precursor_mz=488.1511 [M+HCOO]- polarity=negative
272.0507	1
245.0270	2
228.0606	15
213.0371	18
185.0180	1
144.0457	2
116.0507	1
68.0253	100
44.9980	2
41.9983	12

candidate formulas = C23H21N7OS (+0.2 ppm), C17H26ClF4N5S (-1.0 ppm), C25H22ClN5O (+3.6 ppm), C28H18FN5 (-3.9 ppm); 103 CHNOPSFCl formulas within 5 ppm
formula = C23H21N7OS
smiles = c1ncnn1Cc1ccccc1CNC(=O)c1cc(-c2cccs2)nc2c1c(C)nn2C
instrument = Orbitrap ID-X
collision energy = NCE 60%
